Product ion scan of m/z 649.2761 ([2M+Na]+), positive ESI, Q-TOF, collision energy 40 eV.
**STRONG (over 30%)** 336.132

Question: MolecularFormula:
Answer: C17H19N3O3
